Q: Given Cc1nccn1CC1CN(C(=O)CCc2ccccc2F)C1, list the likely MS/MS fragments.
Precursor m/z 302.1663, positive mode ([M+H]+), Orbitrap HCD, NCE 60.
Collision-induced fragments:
**over 30%** 70.065 [C4H8N+]; 123.060 [C8H8F+]; 123.091 [C7H11N2+]; 109.044 [C7H6F+]; 103.054 [C8H7+]; 83.060 [C4H7N2+]
**5 to 30%** 82.065 [C5H8N+]; 95.060 [C5H7N2+]; 94.065 [C6H8N+]; 41.038 [C3H5+]
**up to 5%** 68.049 [C4H6N+]; 135.091 [C8H11N2+]; 43.054 [C3H7+]; 152.118 [C8H14N3+]
